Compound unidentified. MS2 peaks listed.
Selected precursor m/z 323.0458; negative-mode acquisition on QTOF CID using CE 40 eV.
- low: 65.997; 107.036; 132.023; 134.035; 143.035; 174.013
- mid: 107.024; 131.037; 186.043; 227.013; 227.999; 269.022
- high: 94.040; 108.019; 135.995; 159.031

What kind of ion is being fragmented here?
[M-H]-
Report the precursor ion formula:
C15H8ClN6O-
Main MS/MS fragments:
227.013 C11H4ClN4-, 186.043 C8H4N5O-, 135.995 C7H3ClN-, 108.019 C4H2N3O-, 94.040 C4H4N3-
The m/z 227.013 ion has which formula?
C11H4ClN4-
Proposed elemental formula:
C15H9ClN6O
Which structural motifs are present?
amide; nitrile; benzene ring; pyrazole; pyrimidine; aryl chloride
SMILES:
c1nn(-c2ncccn2)cc1NC(=O)c1ccc(C#N)c(Cl)c1
